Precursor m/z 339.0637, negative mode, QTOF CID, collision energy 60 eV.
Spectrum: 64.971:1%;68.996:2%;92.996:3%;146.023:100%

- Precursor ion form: [M-H]-
- The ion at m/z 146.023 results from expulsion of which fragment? C6H11NO4S
- Proposed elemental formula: C12H15F3N2O4S
- Compound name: 2-[N-(butan-2-yl)-2-(trifluoromethyl)pyridine-3-sulfonamido]acetic acid
- Output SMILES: CCC(C)N(CC(=O)O)S(=O)(=O)c1cccnc1C(F)(F)F
